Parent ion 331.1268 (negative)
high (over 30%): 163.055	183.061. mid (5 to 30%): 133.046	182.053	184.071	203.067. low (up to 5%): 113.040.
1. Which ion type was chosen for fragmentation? [M-H]-
2. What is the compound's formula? C18H18F2N2O2
3. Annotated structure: CC(=O)NCCNC(=O)c1ccc(-c2ccc(F)cc2C)c(F)c1
4. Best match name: N-[2-({2,4'-difluoro-2'-methyl-[1,1'-biphenyl]-4-yl}formamido)ethyl]acetamide
5. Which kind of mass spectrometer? Bruker timsTOF Pro 2
6. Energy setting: 60 eV
7. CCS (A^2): 194.7
